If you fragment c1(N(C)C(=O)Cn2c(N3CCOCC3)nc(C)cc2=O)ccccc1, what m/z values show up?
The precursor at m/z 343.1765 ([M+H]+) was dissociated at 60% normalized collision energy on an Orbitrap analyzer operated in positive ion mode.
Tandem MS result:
120.080 100 C8H10N+
178.097 36 C9H12N3O+
91.054 34 C7H7+
148.075 14 C9H10NO+
152.081 13 C7H10N3O+
42.034 11 C2H4N+
196.108 10 C9H14N3O2+
84.044 7 C4H6NO+
109.039 5 C5H5N2O+
107.060 5 C6H7N2+
137.070 5
79.054 4 C6H7+
134.071 3 C7H8N3+
118.065 3 C8H8N+
44.049 3 C2H6N+
93.069 2
